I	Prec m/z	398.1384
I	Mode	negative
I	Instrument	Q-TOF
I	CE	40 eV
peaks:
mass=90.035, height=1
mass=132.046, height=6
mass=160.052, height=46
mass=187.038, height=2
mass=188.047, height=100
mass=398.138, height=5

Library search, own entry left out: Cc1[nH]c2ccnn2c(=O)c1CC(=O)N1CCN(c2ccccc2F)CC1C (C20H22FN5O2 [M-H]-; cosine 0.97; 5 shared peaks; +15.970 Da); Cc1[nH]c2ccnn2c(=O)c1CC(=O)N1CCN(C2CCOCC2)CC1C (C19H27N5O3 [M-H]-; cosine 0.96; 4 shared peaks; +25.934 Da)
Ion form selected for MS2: [M-H]-
Neutral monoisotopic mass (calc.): 399.1462
Formula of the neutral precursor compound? C20H22ClN5O2
Q: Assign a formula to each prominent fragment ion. 188.047 C9H6N3O2-, 160.052 C8H6N3O-
Identify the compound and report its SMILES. Cc1[nH]c2ccnn2c(=O)c1CC(=O)N1CCCN(c2ccccc2Cl)CC1
